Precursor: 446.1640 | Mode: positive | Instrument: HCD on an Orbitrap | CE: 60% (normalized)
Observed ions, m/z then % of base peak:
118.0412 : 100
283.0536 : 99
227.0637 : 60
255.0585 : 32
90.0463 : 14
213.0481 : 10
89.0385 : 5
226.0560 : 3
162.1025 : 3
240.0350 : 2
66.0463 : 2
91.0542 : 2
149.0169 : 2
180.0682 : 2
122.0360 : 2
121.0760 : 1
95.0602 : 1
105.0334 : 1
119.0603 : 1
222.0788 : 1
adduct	[M+H]+
fragments	283.0536 C15H11N2O2S+, 227.0637 C13H11N2S+, 118.0412 C8H6O+
formula	C24H23N5O2S
smiles	O=C(c1ccc(CN2C(=O)CSc3ncccc32)cc1)N1CCN(c2ccccn2)CC1
name	1-({4-[4-(PYRIDIN-2-YL)PIPERAZINE-1-CARBONYL]PHENYL}METHYL)-1H,2H,3H-PYRIDO[2,3-B][1,4]THIAZIN-2-ONE
